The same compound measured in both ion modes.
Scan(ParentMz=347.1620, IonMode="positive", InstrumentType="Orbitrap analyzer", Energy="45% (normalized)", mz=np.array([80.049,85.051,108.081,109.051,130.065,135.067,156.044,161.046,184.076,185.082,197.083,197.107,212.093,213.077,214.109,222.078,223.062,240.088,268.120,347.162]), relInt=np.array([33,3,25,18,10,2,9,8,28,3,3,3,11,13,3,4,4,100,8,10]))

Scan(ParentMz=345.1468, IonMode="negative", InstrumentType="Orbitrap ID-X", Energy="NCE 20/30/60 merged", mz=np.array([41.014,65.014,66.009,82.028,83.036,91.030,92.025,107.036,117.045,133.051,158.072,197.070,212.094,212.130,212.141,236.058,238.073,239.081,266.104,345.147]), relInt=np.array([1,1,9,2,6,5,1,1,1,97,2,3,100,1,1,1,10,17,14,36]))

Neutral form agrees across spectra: 346.1547 from 347.1620 as [M+H]+, 346.1541 from 345.1468 as [M-H]-.
FORMULA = C19H18N6O
FRAGMENTS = from the [M+H]+ precursor, 240.088 C12H10N5O+, 212.093 C11H10N5+, 184.076 C12H10NO+, 108.081 C7H10N+, 80.049 C5H6N+
SMILES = CC1=C(C(=O)Nc2ccccc2C)C(c2cccnc2)n2ncnc2N1
